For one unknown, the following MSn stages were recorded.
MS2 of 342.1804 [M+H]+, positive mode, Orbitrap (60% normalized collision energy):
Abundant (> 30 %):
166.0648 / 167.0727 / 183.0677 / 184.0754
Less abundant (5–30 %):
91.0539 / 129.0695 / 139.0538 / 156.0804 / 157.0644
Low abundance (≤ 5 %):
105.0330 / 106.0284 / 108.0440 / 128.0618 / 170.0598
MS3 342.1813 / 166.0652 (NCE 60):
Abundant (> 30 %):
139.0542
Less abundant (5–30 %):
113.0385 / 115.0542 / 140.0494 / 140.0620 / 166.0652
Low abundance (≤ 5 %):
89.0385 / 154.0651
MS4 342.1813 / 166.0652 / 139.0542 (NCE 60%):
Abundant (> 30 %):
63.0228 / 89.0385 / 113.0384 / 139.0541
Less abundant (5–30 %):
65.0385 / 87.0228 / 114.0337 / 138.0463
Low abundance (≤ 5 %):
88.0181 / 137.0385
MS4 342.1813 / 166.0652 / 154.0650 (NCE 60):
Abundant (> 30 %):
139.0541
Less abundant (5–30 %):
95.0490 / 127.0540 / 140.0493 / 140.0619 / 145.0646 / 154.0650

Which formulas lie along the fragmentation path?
C19H24N3O3+, minus C7H16N2O3 gives C12H8N+, minus CHN gives C11H7+
C19H24N3O3+, minus C7H16N2O3 gives C12H8N+, minus C gives C11H8N+
1. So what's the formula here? C19H23N3O3
2. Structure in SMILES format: COCC(=O)N1CCN(C(=O)c2c[nH]cc2Cc2ccccc2)CC1
